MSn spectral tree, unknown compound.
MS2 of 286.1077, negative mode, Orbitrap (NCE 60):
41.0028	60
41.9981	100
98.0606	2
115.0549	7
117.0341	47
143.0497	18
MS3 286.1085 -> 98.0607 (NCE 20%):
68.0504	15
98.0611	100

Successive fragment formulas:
C16H16NO4- -(C11H8O3)-> C5H8NO-
{"adduct": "[M-H]-", "formula": "C16H17NO4", "smiles": "c1(C(=O)NCCCCC(=O)O)occc1-c1ccccc1"}
